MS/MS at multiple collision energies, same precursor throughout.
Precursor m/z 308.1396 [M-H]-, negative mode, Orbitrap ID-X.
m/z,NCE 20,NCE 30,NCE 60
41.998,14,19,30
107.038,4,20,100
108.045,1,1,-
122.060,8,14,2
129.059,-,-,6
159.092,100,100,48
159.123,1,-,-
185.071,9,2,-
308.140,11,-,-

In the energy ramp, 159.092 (C10H11N2-) starts as the base peak and 107.038 (C6H5NO-) ends as it.
1. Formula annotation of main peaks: 159.092 C10H11N2-; 122.060 C7H8NO-; 107.038 C6H5NO-; 41.998 CNO-
2. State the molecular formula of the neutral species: C18H19N3O2
3. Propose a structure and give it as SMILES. COc1ccccc1NC(=O)NCCc1c[nH]c2ccccc12
